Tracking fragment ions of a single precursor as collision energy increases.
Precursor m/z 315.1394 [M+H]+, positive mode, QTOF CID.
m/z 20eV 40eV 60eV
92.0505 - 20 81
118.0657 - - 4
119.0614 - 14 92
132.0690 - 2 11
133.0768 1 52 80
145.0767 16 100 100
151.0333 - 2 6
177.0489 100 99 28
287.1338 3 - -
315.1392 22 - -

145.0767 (C9H9N2+) becomes the base peak at high energy, while 177.0489 (C9H9N2S+) holds that role at low energy.
Q: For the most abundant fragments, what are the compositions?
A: 177.0489 C9H9N2S+; 145.0767 C9H9N2+; 133.0768 C8H9N2+; 132.0690 C8H8N2+; 119.0614 C7H7N2+
Q: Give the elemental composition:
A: C15H18N6S
Q: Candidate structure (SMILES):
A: n12cccc(C)c1nc(CSc1nnnn1C1CCCC1)c2
